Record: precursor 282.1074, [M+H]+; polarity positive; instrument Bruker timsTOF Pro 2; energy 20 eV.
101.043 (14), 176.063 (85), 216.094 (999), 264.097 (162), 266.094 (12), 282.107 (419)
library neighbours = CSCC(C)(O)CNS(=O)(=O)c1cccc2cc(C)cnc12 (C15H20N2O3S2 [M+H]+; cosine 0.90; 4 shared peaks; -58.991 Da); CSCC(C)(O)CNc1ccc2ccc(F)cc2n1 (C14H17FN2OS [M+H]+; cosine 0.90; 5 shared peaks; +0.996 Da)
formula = C13H16FN3OS
precursor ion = C13H17FN3OS+
fragments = 264.097 C13H15FN3S+, 216.094 C12H11FN3+, 176.063 C9H7FN3+
smiles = CSCC(C)(O)CNc1ncnc2ccc(F)cc12
name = 1-[(6-fluoroquinazolin-4-yl)amino]-2-methyl-3-(methylsulfanyl)propan-2-ol
